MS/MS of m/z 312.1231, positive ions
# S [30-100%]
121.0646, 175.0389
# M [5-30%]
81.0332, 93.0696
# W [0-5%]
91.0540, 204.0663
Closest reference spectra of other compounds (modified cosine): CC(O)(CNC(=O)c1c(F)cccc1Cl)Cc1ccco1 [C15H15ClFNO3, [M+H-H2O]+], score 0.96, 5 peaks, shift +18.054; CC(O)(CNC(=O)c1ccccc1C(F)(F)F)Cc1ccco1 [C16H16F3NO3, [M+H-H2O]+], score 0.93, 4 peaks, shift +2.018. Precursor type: [M+H-H2O]+. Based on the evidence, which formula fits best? C18H19NO5. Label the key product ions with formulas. 175.0389 C10H7O3+, 121.0646 C8H9O+, 81.0332 C5H5O+. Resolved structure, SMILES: COc1cccc2cc(C(=O)NCC(C)(O)Cc3ccco3)oc12. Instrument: Orbitrap ID-X. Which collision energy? NCE 30.
